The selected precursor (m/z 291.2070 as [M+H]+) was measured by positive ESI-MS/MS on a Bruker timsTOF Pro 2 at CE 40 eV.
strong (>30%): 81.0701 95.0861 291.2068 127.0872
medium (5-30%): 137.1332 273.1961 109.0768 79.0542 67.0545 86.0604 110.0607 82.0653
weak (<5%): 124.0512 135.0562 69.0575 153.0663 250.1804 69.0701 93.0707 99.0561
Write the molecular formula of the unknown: C17H26N2O2
SMILES: N#CCC1(O)CCN(C(=O)C2CCC3CCCCC3C2)C1
